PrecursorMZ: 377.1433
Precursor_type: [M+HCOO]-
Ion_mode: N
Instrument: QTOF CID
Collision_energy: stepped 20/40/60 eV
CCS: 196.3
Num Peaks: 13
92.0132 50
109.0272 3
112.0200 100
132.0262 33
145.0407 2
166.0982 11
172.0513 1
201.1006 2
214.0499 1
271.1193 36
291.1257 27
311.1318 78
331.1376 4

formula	C14H19F3N4O2
fragments	311.1318 C14H17F2N4O2-, 112.0200 C5H3FNO-, 92.0132 C5H2NO-
groups	amide, pyrrolidine, trifluoromethyl
smiles	CC(C)COc1cncc(N2CC(C(N)=O)C(C(F)(F)F)C2)n1
